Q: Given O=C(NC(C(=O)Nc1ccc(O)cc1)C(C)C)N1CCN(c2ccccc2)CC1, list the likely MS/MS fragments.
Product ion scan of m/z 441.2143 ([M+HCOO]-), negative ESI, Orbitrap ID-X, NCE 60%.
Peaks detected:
233.091 331 C12H13N2O3-
190.037 999 C9H6N2O3-
147.080 405
134.024 243 C7H4NO2-
118.029 233 C7H4NO-
108.045 294 C6H6NO-
44.998 99
41.998 780 CNO-
